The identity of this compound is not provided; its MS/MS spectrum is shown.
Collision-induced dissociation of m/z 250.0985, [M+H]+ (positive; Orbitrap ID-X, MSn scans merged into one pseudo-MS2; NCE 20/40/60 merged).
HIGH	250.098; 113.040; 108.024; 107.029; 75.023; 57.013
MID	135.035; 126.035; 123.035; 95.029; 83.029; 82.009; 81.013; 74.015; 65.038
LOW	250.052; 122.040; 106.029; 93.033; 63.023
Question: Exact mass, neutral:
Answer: 249.0914
Question: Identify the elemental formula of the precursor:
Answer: C12H13FN3O2+
Question: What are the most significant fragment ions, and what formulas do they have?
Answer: 95.029 C6H4F+, 75.023 C6H3+
Question: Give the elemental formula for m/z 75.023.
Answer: C6H3+
Question: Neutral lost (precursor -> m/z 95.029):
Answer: C6H9N3O2
Question: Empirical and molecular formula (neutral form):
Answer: C12H12FN3O2
Question: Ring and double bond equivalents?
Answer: 8
Question: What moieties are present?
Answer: carboxylic acid, benzene ring, aryl fluoride
Question: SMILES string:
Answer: CC(C)c1nc(C(=O)O)nn1-c1cccc(F)c1
